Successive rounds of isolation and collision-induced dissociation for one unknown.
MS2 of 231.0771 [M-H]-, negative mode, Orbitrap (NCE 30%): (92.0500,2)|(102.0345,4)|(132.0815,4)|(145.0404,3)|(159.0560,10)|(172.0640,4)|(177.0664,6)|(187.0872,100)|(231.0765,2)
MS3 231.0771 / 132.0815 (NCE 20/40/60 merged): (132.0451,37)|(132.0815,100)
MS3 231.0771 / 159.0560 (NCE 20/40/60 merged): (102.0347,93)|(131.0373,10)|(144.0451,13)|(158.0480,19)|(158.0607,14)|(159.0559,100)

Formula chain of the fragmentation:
C12H11N2O3-, minus C3H4O2 gives C9H7N2O-
1. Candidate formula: C12H12N2O3
2. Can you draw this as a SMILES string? Cn1c(CCC(=O)O)nc2ccccc2c1=O
